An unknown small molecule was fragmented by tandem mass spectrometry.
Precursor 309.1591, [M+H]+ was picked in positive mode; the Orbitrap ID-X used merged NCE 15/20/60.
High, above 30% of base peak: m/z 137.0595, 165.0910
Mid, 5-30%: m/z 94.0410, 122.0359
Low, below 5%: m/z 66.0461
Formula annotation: C19H20N2O2. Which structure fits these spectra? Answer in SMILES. c1(OC)cc(CNc2cccc3cccnc23)ccc1OCC.
